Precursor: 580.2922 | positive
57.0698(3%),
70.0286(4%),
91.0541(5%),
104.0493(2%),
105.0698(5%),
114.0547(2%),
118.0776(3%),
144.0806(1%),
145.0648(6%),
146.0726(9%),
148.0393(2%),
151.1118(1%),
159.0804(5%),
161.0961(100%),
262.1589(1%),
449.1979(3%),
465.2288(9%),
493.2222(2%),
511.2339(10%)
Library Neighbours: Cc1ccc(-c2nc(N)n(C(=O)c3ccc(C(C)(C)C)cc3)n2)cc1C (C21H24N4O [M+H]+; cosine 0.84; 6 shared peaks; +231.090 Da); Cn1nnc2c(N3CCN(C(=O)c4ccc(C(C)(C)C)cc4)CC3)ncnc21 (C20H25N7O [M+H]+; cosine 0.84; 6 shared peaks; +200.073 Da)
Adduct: [M+H]+
Formula: C34H37N5O4
Smiles: Cc1c(NC(=O)c2ccc(C(C)(C)C)cc2)cccc1-c1cn(C)c(=O)c(Nc2ccc(C(=O)N3CCOCC3)cc2)n1
Instrument: Orbitrap ID-X
Collision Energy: NCE 60
